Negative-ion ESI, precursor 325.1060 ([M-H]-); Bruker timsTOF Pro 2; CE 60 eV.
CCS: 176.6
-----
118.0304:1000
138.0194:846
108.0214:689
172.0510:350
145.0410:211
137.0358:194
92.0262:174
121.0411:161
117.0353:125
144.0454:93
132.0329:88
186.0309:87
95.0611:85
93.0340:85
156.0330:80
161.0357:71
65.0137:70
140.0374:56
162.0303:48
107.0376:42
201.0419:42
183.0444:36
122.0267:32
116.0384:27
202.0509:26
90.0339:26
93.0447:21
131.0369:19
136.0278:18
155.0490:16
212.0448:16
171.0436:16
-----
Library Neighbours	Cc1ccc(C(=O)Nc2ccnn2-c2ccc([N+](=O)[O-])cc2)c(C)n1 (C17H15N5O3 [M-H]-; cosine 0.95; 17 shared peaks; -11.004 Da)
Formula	C15H14N6O3
Fragments	172.0510 C9H6N3O-; 108.0214 C4H2N3O-; 92.0262 C4H2N3-
Rdbe	12
Smiles	Cc1c(C(=O)Nc2ccnn2-c2ccc([N+](=O)[O-])cc2)cnn1C
